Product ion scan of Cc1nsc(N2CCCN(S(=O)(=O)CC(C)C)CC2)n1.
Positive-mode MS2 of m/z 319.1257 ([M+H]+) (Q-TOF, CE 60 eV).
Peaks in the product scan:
| m/z | rel. int. | ion |
|---|---|---|
| 68.0499 | 63 | C4H6N+ |
| 69.0453 | 16 |  |
| 74.0064 | 19 | C2H4NS+ |
| 82.0655 | 100 | C5H8N+ |
| 88.0219 | 23 | C3H6NS+ |
| 101.0173 | 73 | C3H5N2S+ |
| 102.0378 | 15 | C4H8NS+ |
| 110.0719 | 28 |  |
| 113.0177 | 31 | C4H5N2S+ |
| 127.0330 | 15 | C5H7N2S+ |
| 128.0285 | 40 | C4H6N3S+ |
| 142.0437 | 33 | C5H8N3S+ |
Collision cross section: 165.1
